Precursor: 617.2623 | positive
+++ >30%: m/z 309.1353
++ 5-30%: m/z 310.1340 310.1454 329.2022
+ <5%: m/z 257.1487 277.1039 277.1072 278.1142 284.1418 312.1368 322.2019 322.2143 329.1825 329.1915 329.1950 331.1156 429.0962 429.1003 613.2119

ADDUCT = [2M+H]+
FORMULA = C17H16N4O2
FRAGMENTS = 309.1353 C17H17N4O2+
RDBE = 12
SMILES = COC(C(=O)Nc1cccc(-c2nnc[nH]2)c1)c1ccccc1
NAME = 2-methoxy-2-phenyl-N-[3-(4H-1,2,4-triazol-3-yl)phenyl]acetamide
INSTRUMENT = Bruker timsTOF Pro 2
COLLISION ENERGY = 20 eV
CCS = 240.0
